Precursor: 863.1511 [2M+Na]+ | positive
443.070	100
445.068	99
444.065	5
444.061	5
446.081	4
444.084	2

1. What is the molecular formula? C18H21BrN4O3
2. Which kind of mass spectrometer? Bruker timsTOF Pro 2
3. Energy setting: 40 eV
4. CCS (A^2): 270.5
